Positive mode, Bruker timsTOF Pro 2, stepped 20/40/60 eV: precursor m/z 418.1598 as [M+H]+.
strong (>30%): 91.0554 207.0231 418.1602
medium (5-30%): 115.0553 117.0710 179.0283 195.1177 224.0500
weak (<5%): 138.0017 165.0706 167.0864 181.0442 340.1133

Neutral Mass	417.1511
Formula	C24H23N3O2S
Smiles	Cc1c(C(=O)NCC(C)(c2ccccc2)c2ccccc2)sc2ncn(C)c(=O)c12
